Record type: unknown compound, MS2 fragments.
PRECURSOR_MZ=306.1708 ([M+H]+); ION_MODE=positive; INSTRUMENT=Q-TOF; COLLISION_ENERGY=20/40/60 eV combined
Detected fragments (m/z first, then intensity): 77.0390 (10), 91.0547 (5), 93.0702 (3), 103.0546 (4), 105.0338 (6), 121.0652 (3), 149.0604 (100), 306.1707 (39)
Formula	C17H23NO4
Smiles	CCOC(=O)C1CCCN(Cc2cccc3c2OCCO3)C1
Name	ethyl 1-[(2,3-dihydro-1,4-benzodioxin-5-yl)methyl]piperidine-3-carboxylate
